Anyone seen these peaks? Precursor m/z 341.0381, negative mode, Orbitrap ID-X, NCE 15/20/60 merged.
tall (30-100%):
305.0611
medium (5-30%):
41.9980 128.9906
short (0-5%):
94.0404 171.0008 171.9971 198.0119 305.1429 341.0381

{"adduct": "[M+Cl]-", "neutral_mass": "306.0684", "candidate_formulas": "C9H9F3N6O3 (-0.4 ppm), C14H12ClFN4O (+1.1 ppm), C22H10O2 (+2.0 ppm), C10H13F2N4O3P (-2.1 ppm); 37 CHNOPSFCl formulas within 5 ppm", "formula": "C14H12ClFN4O", "neutral_losses": "ClH (hydrogen chloride) to 305.0611", "smiles": "Fc1cc(Cl)cc(C(=O)NC2CN(c3cnccn3)C2)c1"}
